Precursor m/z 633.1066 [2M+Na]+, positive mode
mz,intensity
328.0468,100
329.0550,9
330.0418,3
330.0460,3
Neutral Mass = 305.0583
Formula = C12H11N5O3S
Instrument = Bruker timsTOF Pro 2
Collision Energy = stepped 20/40/60 eV
Ccs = 243.0
